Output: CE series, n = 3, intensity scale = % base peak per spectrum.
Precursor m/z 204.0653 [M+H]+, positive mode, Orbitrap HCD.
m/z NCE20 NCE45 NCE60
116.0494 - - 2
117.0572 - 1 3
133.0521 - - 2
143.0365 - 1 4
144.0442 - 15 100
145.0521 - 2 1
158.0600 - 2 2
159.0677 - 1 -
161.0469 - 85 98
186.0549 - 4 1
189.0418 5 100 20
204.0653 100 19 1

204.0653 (C11H10NO3+) rules the low-energy spectrum, and 144.0442 (C9H6NO+) rules the high-energy one.
{"formula": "C11H9NO3", "smiles": "COc1ccc(C(=O)O)c2cnccc12", "name": "5-methoxyisoquinoline-8-carboxylic acid"}
